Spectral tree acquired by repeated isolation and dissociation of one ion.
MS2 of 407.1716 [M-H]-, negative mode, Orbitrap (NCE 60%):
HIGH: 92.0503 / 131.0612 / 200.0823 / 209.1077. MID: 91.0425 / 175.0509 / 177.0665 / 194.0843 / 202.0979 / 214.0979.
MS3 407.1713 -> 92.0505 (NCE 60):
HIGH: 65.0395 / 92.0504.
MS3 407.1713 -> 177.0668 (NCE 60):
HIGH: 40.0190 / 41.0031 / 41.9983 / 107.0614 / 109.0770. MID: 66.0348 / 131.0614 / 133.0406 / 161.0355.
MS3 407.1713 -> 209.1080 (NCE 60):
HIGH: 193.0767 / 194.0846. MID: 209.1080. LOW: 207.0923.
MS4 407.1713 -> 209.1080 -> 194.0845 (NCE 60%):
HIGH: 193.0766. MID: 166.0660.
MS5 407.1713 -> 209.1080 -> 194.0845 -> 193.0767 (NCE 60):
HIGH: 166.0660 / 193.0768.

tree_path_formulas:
C22H23N4O4- -(C16H17N3O4)-> C6H6N-
Q: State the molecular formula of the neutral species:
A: C22H24N4O4
Q: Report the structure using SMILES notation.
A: Cc1cc(C(C)Nc2ccccc2C(=O)O)c2nc(N3CCOCC3)cc(=O)n2c1
